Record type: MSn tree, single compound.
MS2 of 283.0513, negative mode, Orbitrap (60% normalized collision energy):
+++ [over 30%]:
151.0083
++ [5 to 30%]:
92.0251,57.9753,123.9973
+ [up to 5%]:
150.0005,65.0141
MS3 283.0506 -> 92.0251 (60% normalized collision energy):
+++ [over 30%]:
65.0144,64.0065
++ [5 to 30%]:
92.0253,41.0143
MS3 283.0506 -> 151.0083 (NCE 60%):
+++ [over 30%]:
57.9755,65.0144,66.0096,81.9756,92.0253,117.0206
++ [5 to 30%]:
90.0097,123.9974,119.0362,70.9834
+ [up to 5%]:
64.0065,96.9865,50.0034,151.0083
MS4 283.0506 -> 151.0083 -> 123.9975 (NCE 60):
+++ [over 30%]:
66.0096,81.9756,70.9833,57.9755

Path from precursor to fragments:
C10H11N4O4S- -(C5H8O4)-> C5H3N4S- -(CHN)-> C4H2N3S-
{"adduct": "[M-H]-", "formula": "C10H12N4O4S", "smiles": "OCC1OC(n2cnc3c(=S)nc[nH]c32)C(O)C1O"}
